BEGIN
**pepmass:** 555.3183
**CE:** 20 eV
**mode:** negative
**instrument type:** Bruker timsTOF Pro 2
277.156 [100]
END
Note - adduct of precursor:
[2M-H]-
Chemical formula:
C15H22N2O3
Fragmentation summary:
277.156 C15H21N2O3-
